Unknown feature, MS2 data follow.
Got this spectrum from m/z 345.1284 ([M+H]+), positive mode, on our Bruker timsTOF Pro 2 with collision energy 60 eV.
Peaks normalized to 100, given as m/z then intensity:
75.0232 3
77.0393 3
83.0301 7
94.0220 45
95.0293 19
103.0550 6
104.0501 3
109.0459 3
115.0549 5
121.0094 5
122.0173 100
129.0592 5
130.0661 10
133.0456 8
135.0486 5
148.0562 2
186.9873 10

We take [M+H]+, so the intact neutral weighs 345.1284 - 1.0073 = 344.1211 Da.
80 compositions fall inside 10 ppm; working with C15H21FN2O4S (+1.5 ppm; RDBE 6).
Interpretation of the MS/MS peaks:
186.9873 C7H4FO3S+, loss of C8H18N2O
122.0173 C7H3FO+, loss of C8H19N2O3S
121.0094 C7H2FO+, loss of C8H20N2O3S
109.0459 C7H6F+, loss of C8H16N2O4S; fluorobenzyl
95.0293 C6H4F+, loss of C9H18N2O4S
94.0220 C6H3F+, loss of C9H19N2O4S
75.0232 C6H3+, loss of C9H19FN2O4S
Annotation: CCCC(O)CNC(=O)c1ccc(F)c(S(=O)(=O)NC2CC2)c1, C15H21FN2O4S
